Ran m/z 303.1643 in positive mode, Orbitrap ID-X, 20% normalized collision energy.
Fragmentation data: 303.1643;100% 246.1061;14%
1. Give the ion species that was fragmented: [M+H]+
2. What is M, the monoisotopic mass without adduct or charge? 302.1565
3. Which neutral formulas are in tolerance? C17H28Cl2 (+0.7 ppm), C12H25ClF2N2O2 (-0.8 ppm), C16H22N4S (+1.7 ppm), C13H23FN4OS (-2.1 ppm); 9 CHNOPSFCl formulas within 5 ppm
4. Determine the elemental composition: C16H22N4S
5. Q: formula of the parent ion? C16H23N4S+
6. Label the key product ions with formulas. 246.1061 C13H16N3S+
7. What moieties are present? tertiary amine, piperazine, thiophene, pyrimidine
8. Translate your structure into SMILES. CN1CCN(c2ncnc3sc4c(c23)CCCCC4)CC1
